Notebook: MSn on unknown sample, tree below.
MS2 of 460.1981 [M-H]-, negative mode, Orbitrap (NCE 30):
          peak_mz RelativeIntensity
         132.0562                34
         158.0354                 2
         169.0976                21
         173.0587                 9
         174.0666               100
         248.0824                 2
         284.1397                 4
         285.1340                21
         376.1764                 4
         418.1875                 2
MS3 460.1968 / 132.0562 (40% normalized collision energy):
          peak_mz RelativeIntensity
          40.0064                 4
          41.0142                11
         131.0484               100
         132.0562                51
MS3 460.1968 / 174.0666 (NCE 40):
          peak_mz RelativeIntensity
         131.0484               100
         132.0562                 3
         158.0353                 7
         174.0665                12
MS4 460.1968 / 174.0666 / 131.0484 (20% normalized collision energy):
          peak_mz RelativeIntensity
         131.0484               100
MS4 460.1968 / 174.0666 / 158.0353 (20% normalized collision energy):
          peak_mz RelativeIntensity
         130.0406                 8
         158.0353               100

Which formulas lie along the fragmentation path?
C25H26N5O4-, minus C18H20N2O4 gives C7H6N3-
C25H26N5O4-, minus C16H18N2O3 gives C9H8N3O-, minus C2H3O gives C7H5N3-
C25H26N5O4-, minus C16H18N2O3 gives C9H8N3O-, minus CH4 gives C8H4N3O-
FORMULA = C25H27N5O4
NAME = N-[4-(5-{1-[2-(4-ACETAMIDOPHENYL)ACETYL]PIPERIDIN-3-YL}-1,2,4-OXADIAZOL-3-YL)PHENYL]ACETAMIDE
SMILES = CC(=O)Nc1ccc(CC(=O)N2CCCC(c3nc(-c4ccc(NC(C)=O)cc4)no3)C2)cc1
